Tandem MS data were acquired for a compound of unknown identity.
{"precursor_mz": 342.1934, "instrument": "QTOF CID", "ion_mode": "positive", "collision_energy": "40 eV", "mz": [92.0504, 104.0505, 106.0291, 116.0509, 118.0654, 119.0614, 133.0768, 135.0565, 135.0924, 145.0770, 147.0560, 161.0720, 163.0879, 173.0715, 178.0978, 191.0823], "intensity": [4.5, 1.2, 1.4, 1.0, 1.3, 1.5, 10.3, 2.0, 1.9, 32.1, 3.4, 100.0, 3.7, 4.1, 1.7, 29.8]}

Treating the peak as [M+NH4]+ leaves a neutral of 342.1934 - 18.0338 = 324.1596 Da.
Taking C18H20N4O2 from the 33 candidates at 10 ppm (+2.9 ppm error, RDBE 11).
Fragment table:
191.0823 C10H11N2O2+, loss of C8H13N3
173.0715 C10H9N2O+, loss of C8H15N3O
163.0879 C9H11N2O+, loss of C9H13N3O
161.0720 C9H9N2O+, loss of C9H15N3O
145.0770 C9H9N2+, loss of C9H15N3O2
133.0768 C8H9N2+, loss of C10H15N3O2
92.0504 C6H6N+, loss of C12H18N4O2
Annotation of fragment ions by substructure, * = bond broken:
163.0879 *CCN(Cc1ccccn1)C(*)=O
161.0720 *CCN(Cc1ccccn1)C(*)=O
133.0768 *CCN(*)Cc1ccccn1
92.0504 *Cc1ccccn1
Formula C18H20N4O2 - structure CC(C)Oc1ccc(C(=O)N(CCC#N)Cc2ccccn2)cn1.
